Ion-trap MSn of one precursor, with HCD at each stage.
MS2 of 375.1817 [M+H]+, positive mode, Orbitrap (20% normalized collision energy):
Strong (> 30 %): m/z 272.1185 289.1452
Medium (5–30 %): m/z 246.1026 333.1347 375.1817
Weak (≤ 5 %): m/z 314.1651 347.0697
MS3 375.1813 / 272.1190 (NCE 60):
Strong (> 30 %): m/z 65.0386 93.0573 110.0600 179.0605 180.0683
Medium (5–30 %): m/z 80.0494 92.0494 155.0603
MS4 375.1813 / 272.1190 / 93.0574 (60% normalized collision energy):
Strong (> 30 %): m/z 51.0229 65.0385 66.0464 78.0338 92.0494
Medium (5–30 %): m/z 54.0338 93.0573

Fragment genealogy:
C22H23N4O2+, minus C4H9NO2 gives C18H14N3+, minus C12H7N2 gives C6H7N+
{"formula": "C22H22N4O2", "smiles": "CC(C)OC(=O)NC1Cc2c(n(Cc3ccccn3)c3ccc(C#N)cc23)C1"}
